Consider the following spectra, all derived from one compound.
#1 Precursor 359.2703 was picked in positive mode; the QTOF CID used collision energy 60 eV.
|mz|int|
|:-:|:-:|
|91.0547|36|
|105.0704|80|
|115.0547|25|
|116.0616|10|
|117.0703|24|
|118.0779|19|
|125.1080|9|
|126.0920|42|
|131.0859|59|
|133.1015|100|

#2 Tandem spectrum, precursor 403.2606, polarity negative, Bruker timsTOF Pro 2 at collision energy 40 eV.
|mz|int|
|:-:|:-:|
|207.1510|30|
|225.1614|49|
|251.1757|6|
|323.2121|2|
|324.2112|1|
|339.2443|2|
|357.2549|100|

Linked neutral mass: 358.2630 from 359.2703 as [M+H]+; 358.2624 from 403.2606 as [M+HCOO]-
formula: C22H34N2O2
fragments: from the [M+H]+ precursor, 133.1015 C10H13+; 131.0859 C10H11+; 126.0920 C7H12NO+; 105.0704 C8H9+; 91.0547 C7H7+
name: N-[1-(2,6-dimethylphenyl)ethyl]-4-(2,2-dimethylpropanamido)cyclohexane-1-carboxamide
smiles: Cc1cccc(C)c1C(C)NC(=O)C1CCC(NC(=O)C(C)(C)C)CC1
